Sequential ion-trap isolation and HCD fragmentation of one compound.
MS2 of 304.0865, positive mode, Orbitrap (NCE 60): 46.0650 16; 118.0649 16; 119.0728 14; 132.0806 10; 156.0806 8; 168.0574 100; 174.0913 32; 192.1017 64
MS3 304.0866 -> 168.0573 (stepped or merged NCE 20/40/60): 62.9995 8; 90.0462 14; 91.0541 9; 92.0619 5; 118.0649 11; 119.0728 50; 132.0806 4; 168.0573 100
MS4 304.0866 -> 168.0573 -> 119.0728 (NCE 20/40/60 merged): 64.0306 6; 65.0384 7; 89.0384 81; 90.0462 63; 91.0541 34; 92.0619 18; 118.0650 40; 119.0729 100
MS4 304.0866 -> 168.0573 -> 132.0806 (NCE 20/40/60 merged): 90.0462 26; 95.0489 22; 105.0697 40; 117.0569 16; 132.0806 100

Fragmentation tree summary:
C14H20Cl2NO2+ -(C5H9ClO2)-> C9H11ClN+ -(CH2Cl)-> C8H9N+
C14H20Cl2NO2+ -(C5H9ClO2)-> C9H11ClN+ -(ClH)-> C9H10N+
ADDUCT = [M+H]+
FORMULA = C14H19Cl2NO2
SMILES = C(CCl)N(CCCl)c1ccc(CCCC(=O)O)cc1
NAME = chlorambucil
